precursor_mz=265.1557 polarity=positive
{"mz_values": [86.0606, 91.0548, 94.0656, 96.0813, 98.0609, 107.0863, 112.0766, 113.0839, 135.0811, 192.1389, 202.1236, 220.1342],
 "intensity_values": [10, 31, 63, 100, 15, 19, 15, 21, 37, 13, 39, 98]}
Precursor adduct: [M+H]+. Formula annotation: C14H20N2O3. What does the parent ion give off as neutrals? CH3NO (formamide (or NH3 + CO)) to 220.1342. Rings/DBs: 6. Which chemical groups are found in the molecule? amide; alcohol; tertiary amine; benzene ring; pyrrolidine. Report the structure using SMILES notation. NC(=O)C1CC(O)CN1CCOc1ccc(C)cc1. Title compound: 4-hydroxy-1-[2-(4-methylphenoxy)ethyl]pyrrolidine-2-carboxamide. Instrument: Bruker timsTOF Pro 2. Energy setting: 40 eV. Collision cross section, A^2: 164.9.
